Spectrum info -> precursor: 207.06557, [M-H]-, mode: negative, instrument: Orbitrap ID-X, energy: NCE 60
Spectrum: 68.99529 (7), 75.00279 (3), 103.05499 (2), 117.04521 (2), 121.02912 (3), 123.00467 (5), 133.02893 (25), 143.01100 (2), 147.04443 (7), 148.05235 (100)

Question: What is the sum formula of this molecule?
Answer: C11H12O4
Question: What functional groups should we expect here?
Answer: carboxylic acid; methoxy; benzene ring
Question: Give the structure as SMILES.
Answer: COc1ccc2c(c1)CC(C(=O)O)CO2
